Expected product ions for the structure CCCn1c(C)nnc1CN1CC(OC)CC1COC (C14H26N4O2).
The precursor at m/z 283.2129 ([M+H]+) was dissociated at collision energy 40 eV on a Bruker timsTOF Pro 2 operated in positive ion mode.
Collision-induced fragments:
strong (>30%): 158.118 [C8H16NO2+]
medium (5-30%): 86.061 [C4H8NO+] 94.066 [C6H8N+] 96.082 [C6H10N+] 126.093 [C7H12NO+] 128.108 [C7H14NO+]
weak (<5%): 71.051 [C4H7O+] 97.066 [C6H9O+]
